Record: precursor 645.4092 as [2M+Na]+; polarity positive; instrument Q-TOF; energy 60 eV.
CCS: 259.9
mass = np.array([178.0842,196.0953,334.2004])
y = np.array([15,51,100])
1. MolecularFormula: C17H29NO4
2. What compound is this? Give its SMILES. O=C(O)CCN(C(=O)CC1CCCCCC1)C1CCOCC1
